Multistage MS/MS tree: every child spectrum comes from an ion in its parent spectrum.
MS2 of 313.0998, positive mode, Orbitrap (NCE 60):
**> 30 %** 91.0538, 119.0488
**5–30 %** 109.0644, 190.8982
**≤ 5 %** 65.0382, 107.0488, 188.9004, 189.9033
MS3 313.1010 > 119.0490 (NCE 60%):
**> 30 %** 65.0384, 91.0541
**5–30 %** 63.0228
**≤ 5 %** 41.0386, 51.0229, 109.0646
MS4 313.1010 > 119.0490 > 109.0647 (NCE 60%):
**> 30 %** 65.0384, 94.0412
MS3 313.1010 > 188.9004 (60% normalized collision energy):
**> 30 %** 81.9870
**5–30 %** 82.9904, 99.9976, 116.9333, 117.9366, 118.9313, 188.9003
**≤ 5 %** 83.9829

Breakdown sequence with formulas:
C17H17N2O2S+ -(C9H10N2OS)-> C8H7O+
{"adduct": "[M+H]+", "formula": "C17H16N2O2S", "smiles": "CCOc1ccc2nc(NC(=O)c3ccccc3C)sc2c1", "name": "N-(6-ethoxy-1,3-benzothiazol-2-yl)-2-methylbenzamide"}
